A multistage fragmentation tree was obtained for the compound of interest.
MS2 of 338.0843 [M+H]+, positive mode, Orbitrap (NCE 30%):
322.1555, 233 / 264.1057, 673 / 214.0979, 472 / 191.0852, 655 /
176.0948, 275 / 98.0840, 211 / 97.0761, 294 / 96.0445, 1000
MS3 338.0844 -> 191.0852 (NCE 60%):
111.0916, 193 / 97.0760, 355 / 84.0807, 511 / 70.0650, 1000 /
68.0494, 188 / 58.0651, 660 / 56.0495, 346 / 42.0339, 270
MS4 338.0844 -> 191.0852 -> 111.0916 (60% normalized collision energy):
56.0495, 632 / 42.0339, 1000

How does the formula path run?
C11H20N3O5S2+ -(C4H5NO3S)-> C7H15N2O2S+
Proposed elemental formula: C11H19N3O5S2. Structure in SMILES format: Cc1cc(CS(=O)(=O)N2CCN(S(C)(=O)=O)C(C)C2)on1.
